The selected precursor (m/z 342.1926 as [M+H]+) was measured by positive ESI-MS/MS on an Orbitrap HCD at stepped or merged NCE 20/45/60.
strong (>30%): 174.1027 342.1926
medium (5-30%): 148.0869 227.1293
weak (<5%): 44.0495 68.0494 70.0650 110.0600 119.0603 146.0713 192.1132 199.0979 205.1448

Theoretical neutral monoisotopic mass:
341.1852
What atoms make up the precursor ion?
C18H24N5O2+
Which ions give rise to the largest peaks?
227.1293 C13H15N4+, 199.0979 C11H11N4+, 174.1027 C10H12N3+, 148.0869 C8H10N3+, 146.0713 C8H8N3+
Peak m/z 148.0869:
C8H10N3+
The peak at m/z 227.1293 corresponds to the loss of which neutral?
C5H9NO2
Formula:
C18H23N5O2
Double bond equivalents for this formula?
10
What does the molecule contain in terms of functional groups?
amide; aniline nitrogen
Deduced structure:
Cc1noc(C)c1CC(=O)N(C)C1CN(c2cc3c(nn2)CCC3)C1
